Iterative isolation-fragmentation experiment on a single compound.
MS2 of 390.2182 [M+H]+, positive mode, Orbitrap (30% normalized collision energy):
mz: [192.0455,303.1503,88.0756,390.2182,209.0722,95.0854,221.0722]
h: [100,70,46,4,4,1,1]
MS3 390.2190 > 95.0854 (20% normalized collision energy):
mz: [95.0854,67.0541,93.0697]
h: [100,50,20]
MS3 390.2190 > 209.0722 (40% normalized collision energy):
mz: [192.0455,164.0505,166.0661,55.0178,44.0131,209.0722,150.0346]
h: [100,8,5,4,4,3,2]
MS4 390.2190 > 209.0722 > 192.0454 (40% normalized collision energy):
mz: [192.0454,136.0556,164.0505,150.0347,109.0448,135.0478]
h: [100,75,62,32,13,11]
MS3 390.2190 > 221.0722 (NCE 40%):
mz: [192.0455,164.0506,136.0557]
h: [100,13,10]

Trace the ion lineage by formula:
C21H29FN3O3+ -(C14H18FN3O3)-> C7H11+
C21H29FN3O3+ -(C11H19NO)-> C10H10FN2O2+ -(H3N)-> C10H7FNO2+
C21H29FN3O3+ -(C10H19NO)-> C11H10FN2O2+
Q: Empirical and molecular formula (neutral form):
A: C21H28FN3O3
Q: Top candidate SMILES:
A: C1CCCC(CNC(=O)c2cc3c(cc2F)NC(=O)CC3)(N2CCOCC2)C1
